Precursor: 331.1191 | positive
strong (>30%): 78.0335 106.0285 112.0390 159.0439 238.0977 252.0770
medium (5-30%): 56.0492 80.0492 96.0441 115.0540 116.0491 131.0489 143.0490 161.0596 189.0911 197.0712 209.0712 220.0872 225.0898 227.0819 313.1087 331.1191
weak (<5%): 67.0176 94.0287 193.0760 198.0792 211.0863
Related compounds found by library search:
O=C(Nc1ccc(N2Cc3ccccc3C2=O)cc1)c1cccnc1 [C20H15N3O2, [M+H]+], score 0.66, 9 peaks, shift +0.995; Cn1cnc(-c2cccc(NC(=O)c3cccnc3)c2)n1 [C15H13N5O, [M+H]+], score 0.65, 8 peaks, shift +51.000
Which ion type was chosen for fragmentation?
[M+H]+
What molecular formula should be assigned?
C19H14N4O2
Exercise: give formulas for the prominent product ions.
313.1087 C19H13N4O+; 252.0770 C14H10N3O2+; 209.0712 C13H9N2O+; 197.0712 C12H9N2O+; 116.0491 C8H6N+; 106.0285 C6H4NO+; 80.0492 C5H6N+; 78.0335 C5H4N+
Losses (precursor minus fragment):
H2O (water) to 313.1087
Write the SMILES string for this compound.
c1cc(-c2nc3ncccc3o2)cc(C)c1NC(=O)c1cccnc1
Which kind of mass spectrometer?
Orbitrap ID-X
Collision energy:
NCE 60
